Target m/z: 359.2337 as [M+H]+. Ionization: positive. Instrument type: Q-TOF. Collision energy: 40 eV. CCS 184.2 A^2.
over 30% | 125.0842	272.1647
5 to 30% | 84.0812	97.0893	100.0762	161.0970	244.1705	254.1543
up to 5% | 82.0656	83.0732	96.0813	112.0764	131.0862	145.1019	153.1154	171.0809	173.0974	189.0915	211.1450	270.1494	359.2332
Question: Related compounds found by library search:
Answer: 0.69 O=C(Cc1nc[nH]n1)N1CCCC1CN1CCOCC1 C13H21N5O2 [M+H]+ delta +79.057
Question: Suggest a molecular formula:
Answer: C21H30N2O3
Question: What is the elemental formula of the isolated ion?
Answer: C21H31N2O3+
Question: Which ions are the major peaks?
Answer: 272.1647 C17H22NO2+, 254.1543 C17H20NO+, 244.1705 C16H22NO+, 161.0970 C11H13O+, 125.0842 C7H11NO+, 100.0762 C5H10NO+, 97.0893 C6H11N+, 84.0812 C5H10N+
Question: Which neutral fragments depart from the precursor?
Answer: C4H9NO (morpholine) to 272.1647
Question: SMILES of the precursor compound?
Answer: O=C(COc1ccc2c(c1)CCCC2)N1CCCC1CN1CCOCC1
